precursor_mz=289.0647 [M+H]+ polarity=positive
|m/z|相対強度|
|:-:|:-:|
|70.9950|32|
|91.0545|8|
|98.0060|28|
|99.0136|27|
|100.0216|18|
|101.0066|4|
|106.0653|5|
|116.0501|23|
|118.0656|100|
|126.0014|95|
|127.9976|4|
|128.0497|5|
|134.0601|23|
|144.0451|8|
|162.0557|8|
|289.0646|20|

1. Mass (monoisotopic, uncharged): 288.0569
2. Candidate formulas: C7H18ClN4O2PS (-0.8 ppm), C14H12N2O3S (+1.9 ppm), C9H18FO5PS (-7.8 ppm); 54 CHNOPSFCl formulas within 10 ppm
3. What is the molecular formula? C14H12N2O3S
4. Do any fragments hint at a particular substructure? 91.0545 = benzyl/tropylium
5. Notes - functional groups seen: carboxylic acid; amide; benzene ring; thiazole
6. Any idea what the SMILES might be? Cc1ncsc1C(=O)N1CC(C(=O)O)c2ccccc21
7. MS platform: Bruker timsTOF Pro 2
8. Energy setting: 40 eV
9. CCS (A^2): 163.2
